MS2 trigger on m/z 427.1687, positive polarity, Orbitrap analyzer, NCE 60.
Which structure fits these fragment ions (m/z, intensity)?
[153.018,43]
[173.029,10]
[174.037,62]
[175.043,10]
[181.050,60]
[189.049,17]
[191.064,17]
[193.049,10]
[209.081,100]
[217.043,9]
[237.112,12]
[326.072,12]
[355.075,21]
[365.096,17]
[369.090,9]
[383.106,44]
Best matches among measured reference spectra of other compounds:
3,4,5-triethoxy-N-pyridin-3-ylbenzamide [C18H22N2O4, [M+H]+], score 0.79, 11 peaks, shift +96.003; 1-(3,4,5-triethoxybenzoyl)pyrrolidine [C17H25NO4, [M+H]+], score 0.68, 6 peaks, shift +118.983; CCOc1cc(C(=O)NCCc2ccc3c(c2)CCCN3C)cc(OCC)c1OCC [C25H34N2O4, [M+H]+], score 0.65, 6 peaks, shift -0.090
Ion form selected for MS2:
[M+H]+
Which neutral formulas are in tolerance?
C23H26N2O4S (+0.2 ppm), C23H24ClFN4O (-2.0 ppm), C17H32Cl2N4O2S (-2.1 ppm), C17H29Cl2F5N2 (-3.2 ppm); 98 CHNOPSFCl formulas within 5 ppm
Molecular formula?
C23H26N2O4S
What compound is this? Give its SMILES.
c1(C(=O)NCc2cncc(-c3ccsc3)c2)cc(OCC)c(OCC)c(OCC)c1
